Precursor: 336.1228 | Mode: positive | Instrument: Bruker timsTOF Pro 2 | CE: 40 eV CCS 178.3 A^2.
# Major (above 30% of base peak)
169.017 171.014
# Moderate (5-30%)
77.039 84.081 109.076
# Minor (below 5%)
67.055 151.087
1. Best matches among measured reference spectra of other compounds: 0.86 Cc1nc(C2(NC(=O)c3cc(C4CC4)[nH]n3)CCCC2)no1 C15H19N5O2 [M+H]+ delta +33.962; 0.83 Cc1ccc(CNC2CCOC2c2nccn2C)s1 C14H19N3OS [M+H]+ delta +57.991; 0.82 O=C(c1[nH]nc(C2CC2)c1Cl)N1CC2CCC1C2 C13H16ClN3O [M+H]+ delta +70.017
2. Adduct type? [M+H]+
3. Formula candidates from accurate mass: C20H17NO4 (-0.7 ppm), C15H18ClN5O2 (+1.9 ppm), C11H23ClFNO7 (+2.4 ppm), C17H18FNO5 (-4.1 ppm), C13H22NO7P (+6.4 ppm); 67 CHNOPSFCl formulas within 10 ppm
4. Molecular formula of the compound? C15H18ClN5O2
5. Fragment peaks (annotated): 169.017 C7H6ClN2O+, 151.087 C8H11N2O+, 109.076 C6H9N2+, 84.081 C5H10N+, 67.055 C5H7+
6. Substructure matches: amide; pyrazole; aryl chloride
7. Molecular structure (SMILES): n1[nH]c(C(=O)NC2(c3noc(C)n3)CCCC2)c(Cl)c1C1CC1
